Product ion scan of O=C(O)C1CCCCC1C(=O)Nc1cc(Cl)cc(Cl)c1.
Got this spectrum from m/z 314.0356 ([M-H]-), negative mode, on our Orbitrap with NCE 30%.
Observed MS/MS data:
mass: [159.9721, 153.0552, 109.0654]
rel_int: [1.00, 0.30, 0.03]
ann: ["C6H4Cl2N-", "C8H9O3-", "C7H9O-"]
